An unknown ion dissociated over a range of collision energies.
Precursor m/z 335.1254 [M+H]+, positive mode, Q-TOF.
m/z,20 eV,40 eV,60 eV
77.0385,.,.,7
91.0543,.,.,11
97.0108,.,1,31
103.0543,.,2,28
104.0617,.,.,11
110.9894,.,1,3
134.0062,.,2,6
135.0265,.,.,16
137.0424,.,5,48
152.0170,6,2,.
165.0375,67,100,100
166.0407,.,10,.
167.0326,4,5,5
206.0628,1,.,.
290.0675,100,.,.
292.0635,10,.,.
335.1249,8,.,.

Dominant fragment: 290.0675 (C15H16NOS2+) at low energy, 165.0375 (C9H9OS+) at high energy.
1. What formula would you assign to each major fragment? 290.0675 C15H16NOS2+; 165.0375 C9H9OS+; 137.0424 C8H9S+; 135.0265 C8H7S+; 97.0108 C5H5S+
2. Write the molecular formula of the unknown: C17H22N2OS2
3. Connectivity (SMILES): C(CNC(=O)c1csc2c1CCCC2)(c1cccs1)N(C)C
